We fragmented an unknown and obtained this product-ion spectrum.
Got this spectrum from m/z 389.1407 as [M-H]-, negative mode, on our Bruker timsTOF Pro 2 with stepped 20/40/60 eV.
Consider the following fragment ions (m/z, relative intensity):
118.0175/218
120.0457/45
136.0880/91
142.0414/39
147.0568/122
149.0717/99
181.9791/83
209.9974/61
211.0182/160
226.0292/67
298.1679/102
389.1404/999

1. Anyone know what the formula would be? C17H22N6O3S
2. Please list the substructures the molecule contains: tertiary amine, sulfonamide, pyridine, piperazine, imidazole
3. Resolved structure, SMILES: CCc1noc2ncc(S(=O)(=O)N3CCN(CC)C(c4ncc[nH]4)C3)cc12
